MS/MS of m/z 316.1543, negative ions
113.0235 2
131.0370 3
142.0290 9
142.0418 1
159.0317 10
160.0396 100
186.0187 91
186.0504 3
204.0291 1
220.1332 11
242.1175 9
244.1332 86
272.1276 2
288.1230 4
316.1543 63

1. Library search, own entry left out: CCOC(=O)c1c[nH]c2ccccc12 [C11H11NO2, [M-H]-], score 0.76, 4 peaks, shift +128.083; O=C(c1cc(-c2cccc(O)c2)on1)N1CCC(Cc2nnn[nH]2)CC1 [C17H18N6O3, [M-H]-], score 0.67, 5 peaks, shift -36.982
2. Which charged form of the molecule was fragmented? [M-H]-
3. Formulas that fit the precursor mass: C13H24ClN5O2 (-0.9 ppm), C18H23NO4 (-3.6 ppm), C10H25ClFN5O3 (-4.5 ppm); 14 CHNOPSFCl formulas within 5 ppm
4. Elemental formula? C18H23NO4
5. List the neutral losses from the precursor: C2H4 (ethylene) to 288.1230
6. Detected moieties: ester, benzene ring, pyridine
7. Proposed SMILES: CCCCCCn1c(=O)c(C(=O)OCC)c(O)c2ccccc21
8. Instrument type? Orbitrap ID-X
9. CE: 45% (normalized)
